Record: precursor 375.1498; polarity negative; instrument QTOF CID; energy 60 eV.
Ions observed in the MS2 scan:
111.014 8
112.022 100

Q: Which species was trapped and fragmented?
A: [M+HCOO]-
Q: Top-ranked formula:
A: C17H22N4OS
Q: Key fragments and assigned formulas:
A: 112.022 C5H6NS-; 111.014 C5H5NS-
Q: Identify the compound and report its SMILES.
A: c1ncccc1C1C(CNC(=O)Nc2cscc2C)CCN1C
Q: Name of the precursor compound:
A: 3-{[(2R,3S)-1-methyl-2-(pyridin-3-yl)pyrrolidin-3-yl]methyl}-1-(4-methylthiophen-3-yl)urea
